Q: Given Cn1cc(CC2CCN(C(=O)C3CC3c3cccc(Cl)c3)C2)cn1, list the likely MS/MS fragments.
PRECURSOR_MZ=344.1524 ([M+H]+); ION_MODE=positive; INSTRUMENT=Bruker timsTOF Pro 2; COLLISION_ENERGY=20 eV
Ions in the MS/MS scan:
"m/z (Th)","RA"
"344.153","999"
"192.114","149"
"179.026","121"
"166.135","839"
"144.058","54"
CCS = 178.9
